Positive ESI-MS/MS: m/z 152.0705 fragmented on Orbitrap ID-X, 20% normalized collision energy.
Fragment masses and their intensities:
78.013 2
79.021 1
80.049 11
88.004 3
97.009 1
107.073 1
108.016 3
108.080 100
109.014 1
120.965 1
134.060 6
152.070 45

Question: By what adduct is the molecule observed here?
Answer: [M+H]+
Question: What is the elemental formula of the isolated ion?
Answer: C8H10NO2+
Question: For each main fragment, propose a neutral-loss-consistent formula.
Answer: 134.060 C8H8NO+, 108.080 C7H10N+, 80.049 C5H6N+
Question: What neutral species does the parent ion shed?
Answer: H2O (water) to 134.060, CO2 (carbon dioxide) to 108.080
Question: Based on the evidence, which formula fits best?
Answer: C8H9NO2
Question: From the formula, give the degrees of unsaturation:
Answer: 5
Question: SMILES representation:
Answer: O=C(O)c1cc2n(c1)CCC2
